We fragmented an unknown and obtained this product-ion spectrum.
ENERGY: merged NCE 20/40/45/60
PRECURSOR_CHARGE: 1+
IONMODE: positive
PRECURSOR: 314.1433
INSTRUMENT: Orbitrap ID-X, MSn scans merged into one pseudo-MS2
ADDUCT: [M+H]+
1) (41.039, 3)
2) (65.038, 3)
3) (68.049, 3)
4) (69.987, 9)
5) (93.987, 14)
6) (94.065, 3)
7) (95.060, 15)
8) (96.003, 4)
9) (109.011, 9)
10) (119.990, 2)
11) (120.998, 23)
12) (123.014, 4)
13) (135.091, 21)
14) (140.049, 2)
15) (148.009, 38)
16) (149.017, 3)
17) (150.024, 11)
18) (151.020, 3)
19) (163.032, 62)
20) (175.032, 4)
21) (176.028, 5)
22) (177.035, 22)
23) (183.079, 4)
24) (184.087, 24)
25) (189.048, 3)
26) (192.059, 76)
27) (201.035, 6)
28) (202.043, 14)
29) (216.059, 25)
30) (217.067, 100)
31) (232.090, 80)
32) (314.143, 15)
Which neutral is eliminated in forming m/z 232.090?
C4H6N2
Best-fit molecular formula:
C16H19N5S
Which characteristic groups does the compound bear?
thiophene; pyrazole; pyrimidine
Structure, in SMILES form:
c1(C)cnn(CC2CN(c3ncnc4sc(CC)cc34)C2)c1
